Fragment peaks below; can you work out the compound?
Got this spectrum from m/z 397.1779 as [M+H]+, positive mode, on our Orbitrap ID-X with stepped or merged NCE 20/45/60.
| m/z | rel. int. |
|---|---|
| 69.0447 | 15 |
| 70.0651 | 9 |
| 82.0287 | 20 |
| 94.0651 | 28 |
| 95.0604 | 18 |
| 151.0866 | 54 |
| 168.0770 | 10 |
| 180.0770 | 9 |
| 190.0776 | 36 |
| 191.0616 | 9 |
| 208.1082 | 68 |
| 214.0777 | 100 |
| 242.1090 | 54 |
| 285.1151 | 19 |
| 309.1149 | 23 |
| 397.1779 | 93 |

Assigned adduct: [M+H]+. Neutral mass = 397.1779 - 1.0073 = 396.1706 Da.
Formula: C20H21FN6O2, -1.0 ppm, RDBE 13 (one of 58 candidates at 5 ppm).
The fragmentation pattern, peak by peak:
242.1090 C14H13FN3+, loss of C6H9N3O2
214.0777 C12H9FN3+, loss of C8H13N3O2
208.1082 C10H14N3O2+, loss of C10H8FN3
190.0776 C10H9FN3+, loss of C10H13N3O2
95.0604 C5H7N2+, loss of C15H15FN4O2
Note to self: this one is Cn1c(N2CCC(Nc3nccc(-c4ccccc4F)n3)C2)cc(=O)n(C)c1=O, C20H21FN6O2.
